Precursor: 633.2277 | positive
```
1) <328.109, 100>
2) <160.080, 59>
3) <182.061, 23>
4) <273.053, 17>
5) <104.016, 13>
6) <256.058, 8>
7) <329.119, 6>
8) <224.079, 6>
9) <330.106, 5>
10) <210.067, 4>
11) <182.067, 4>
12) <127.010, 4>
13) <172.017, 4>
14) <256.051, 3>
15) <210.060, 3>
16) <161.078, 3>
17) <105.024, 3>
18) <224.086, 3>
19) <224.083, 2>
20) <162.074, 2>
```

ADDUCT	[2M+Na]+
FORMULA	C15H19N3O2S
FRAGMENTS	328.109 C15H19N3NaO2S+, 182.061 C7H13NNaOS+, 104.016 C3H6NOS+
SMILES	CC1(C)CS(=O)CCN1Cc1nc(-c2ccccc2)no1
NAME	3,3-dimethyl-4-[(3-phenyl-1,2,4-oxadiazol-5-yl)methyl]-1lambda4-thiomorpholin-1-one
INSTRUMENT	Bruker timsTOF Pro 2
COLLISION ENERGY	60 eV
CCS	230.6
